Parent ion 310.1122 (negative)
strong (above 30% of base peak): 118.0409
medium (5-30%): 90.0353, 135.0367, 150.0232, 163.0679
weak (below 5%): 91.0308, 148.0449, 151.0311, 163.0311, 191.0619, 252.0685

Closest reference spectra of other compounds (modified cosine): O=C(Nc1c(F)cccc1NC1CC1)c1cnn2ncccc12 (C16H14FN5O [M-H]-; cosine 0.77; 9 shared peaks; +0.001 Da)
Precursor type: [M-H]-
How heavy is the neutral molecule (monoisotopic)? 311.1182
MolecularFormula: C16H14FN5O
Give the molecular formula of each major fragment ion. 163.0679 C9H8FN2-, 151.0311 C7H4FN2O-, 135.0367 C7H4FN2-, 118.0409 C6H4N3-, 90.0353 C6H4N-
Which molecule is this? N-[2-(cyclopropylamino)-4-fluorophenyl]pyrazolo[1,5-b]pyridazine-3-carboxamide
Write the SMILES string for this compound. O=C(Nc1ccc(F)cc1NC1CC1)c1cnn2ncccc12
MS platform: Bruker timsTOF Pro 2
Collision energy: 40 eV
CCS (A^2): 173.8
